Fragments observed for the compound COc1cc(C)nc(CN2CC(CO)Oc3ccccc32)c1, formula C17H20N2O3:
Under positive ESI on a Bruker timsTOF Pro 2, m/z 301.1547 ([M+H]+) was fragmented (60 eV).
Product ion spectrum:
strong (>30%): 137.084 120.045 94.066 106.066 108.081 109.053 146.060
medium (5-30%): 107.073 134.061 93.058 136.076 77.039 122.061 79.055 80.050 91.055
